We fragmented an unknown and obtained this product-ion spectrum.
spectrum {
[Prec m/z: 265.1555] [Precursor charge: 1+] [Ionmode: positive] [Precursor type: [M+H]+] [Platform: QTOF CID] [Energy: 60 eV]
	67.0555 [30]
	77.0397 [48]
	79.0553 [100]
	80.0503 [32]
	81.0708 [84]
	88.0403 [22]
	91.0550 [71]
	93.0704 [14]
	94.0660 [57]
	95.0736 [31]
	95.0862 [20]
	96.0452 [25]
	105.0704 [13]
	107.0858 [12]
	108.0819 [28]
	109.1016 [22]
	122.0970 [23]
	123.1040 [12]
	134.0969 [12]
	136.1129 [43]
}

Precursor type [M+H]+; M(neutral) = 265.1555 - 1.0073 = 264.1482 Da.
Got 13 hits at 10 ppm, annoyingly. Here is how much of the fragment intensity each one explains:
C14H20N2O3 +3.1 ppm, 96%
C12H17FN6 -6.2 ppm, 89%
C7H17FN8O2 +9.0 ppm, 82%
C14H20N2O3 explains m/z 96.0452 as C5H6NO+, a fragment for which C12H17FN6 has no subformula.
Formula C14H20N2O3 matches the most product ion signal (+3.1 ppm, 6 rings plus double bonds).
Which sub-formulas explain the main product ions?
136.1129 C9H14N+, loss of C5H7NO3
95.0736 C6H9N+, loss of C8H12NO3
94.0660 C6H8N+, loss of C8H13NO3
91.0550 C7H7+, loss of C7H14N2O3
81.0708 C6H9+, loss of C8H12N2O3
80.0503 C5H6N+, loss of C9H15NO3
79.0553 C6H7+, loss of C8H14N2O3
77.0397 C6H5+, loss of C8H16N2O3
67.0555 C5H7+, loss of C9H14N2O3
Assigned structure c1c(CN2C(C(=O)O)CC3CCCCC32)noc1C; molecular formula C14H20N2O3.
